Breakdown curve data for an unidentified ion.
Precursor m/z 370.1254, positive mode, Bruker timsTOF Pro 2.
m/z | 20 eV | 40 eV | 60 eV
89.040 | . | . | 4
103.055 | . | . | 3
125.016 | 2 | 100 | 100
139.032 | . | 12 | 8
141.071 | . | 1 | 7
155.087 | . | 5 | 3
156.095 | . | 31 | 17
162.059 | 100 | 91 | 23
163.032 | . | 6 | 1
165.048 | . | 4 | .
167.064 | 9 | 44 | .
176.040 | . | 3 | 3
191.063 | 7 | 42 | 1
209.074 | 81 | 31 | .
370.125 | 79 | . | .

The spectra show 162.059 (C6H12NO2S+) as the strongest signal at low energy, with 125.016 (C7H6Cl+) taking its place at high energy.
So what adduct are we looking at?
[M+H]+
Give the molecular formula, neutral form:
C18H24ClNO3S
SMILES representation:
CC(C)(CC(=O)N1CC2CCS(=O)(=O)C2C1)Cc1ccc(Cl)cc1
